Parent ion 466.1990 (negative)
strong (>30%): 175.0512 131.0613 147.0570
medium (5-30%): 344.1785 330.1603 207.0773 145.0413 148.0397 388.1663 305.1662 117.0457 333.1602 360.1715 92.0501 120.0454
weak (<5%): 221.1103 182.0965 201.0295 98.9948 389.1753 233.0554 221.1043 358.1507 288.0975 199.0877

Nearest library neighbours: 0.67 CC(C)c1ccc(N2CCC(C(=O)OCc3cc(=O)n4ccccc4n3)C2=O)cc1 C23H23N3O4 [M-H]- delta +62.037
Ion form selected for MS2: [M+HCOO]-
What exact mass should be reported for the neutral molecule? 421.2002
Empirical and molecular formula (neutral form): C24H27N3O4
Peak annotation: 344.1785 C22H22N3O-, 330.1603 C21H20N3O-, 175.0512 C9H7N2O2-, 147.0570 C8H7N2O-, 131.0613 C8H7N2-
Compute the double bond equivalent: 13
Output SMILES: COC(=O)CNC(=O)c1cccc(NC(=O)C2C3CC2CN(Cc2ccccc2)C3)c1
Which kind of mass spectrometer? Bruker timsTOF Pro 2
Collision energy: 60 eV
Collision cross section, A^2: 209.2
